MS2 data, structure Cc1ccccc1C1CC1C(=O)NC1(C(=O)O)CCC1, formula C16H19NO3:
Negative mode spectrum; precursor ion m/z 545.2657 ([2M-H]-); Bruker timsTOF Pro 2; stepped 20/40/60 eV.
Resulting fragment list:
high [>30%]	272.1292 [C16H18NO3-]
mid [5-30%]	200.1077 [C13H14NO-] 228.1391 [C15H18NO-]
